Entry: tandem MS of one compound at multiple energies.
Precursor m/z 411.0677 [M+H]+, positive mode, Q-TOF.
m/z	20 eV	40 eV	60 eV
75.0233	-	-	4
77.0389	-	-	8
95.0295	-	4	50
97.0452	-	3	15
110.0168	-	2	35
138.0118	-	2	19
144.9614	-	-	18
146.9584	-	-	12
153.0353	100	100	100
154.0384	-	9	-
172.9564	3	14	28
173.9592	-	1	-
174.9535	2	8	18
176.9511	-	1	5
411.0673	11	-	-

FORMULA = C19H17Cl2FN2O3
SMILES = COc1ccc(F)cc1C(=O)N1CCN(C(=O)c2ccc(Cl)cc2Cl)CC1
